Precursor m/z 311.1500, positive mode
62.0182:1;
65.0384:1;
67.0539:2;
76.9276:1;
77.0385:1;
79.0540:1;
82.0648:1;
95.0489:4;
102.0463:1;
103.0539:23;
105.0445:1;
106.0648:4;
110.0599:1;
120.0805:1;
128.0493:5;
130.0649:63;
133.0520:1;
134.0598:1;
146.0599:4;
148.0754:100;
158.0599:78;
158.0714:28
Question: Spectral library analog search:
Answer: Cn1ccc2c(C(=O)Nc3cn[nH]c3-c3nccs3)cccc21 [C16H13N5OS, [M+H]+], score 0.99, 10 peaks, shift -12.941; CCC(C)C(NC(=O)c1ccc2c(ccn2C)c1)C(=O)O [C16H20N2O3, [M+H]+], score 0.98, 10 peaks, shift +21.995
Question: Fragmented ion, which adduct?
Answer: [M+H]+
Question: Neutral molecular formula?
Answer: C17H18N4O2
Question: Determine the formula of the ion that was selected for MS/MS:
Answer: C17H19N4O2+
Question: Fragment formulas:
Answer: 158.0599 C10H8NO+, 146.0599 C9H8NO+, 130.0649 C9H8N+, 128.0493 C9H6N+, 95.0489 C6H7O+
Question: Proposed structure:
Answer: Cn1ccc2c(C(=O)N3CCC(c4ncon4)CC3)cccc21
Question: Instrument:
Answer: Orbitrap ID-X
Question: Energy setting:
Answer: NCE 60%
